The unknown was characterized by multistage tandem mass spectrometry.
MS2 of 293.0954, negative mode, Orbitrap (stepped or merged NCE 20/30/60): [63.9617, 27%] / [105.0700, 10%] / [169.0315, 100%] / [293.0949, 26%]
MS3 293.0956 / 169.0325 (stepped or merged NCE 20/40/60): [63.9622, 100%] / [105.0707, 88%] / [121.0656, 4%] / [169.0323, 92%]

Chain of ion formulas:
C14H17N2O3S-, minus C6H8N2O gives C8H9O2S-
{"adduct": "[M-H]-", "formula": "C14H18N2O3S", "smiles": "Cc1ccc(S(=O)(=O)Nc2cc(C(C)C)on2)c(C)c1"}
